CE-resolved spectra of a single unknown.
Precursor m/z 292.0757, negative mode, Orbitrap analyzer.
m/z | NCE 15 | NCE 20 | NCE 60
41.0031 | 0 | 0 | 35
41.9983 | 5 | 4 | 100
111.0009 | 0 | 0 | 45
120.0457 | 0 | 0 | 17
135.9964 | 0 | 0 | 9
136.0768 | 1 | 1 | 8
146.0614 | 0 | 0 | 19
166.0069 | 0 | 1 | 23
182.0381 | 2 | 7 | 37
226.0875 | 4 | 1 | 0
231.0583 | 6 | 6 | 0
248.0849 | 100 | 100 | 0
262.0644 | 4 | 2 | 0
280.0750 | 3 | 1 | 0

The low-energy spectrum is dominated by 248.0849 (C14H15ClNO-), the high-energy spectrum by 41.9983 (CNO-).
Fragmented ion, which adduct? [M-H]-. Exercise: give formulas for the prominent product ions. 248.0849 C14H15ClNO-, 182.0381 C9H9ClNO-, 166.0069 C8H5ClNO-, 146.0614 C9H8NO-, 120.0457 C7H6NO-, 111.0009 C6H4Cl-, 41.9983 CNO-, 41.0031 C2HO-. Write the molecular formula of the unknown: C15H16ClNO3. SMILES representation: O=C(CC1C=CCC1)NC(C(=O)O)c1ccc(Cl)cc1.
